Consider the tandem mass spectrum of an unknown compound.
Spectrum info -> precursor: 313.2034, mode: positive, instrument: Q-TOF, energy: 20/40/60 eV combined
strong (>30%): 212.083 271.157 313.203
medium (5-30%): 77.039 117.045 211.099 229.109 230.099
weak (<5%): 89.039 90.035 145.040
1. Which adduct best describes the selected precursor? [M+H]+
2. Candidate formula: C18H24N4O
3. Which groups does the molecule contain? amide, benzene ring
4. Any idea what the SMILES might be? C1CC1c1nc(C(=O)N(C(C)C)C(C)C)nn1-c1ccccc1
